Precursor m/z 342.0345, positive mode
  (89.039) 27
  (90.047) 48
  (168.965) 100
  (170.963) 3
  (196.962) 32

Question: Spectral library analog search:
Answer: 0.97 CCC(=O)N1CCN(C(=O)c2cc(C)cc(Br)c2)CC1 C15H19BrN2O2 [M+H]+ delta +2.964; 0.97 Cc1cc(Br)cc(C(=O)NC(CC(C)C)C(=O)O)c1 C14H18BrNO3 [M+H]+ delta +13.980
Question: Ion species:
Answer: [M+H]+
Question: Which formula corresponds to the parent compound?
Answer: C14H16BrNO4
Question: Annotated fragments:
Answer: 168.965 C7H6Br+, 90.047 C7H6+, 89.039 C7H5+
Question: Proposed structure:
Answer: COC(=O)C1CN(C(=O)c2ccc(Br)c(C)c2)CCO1
Question: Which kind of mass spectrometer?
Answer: Bruker timsTOF Pro 2
Question: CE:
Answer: 60 eV
Question: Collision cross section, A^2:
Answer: 167.5
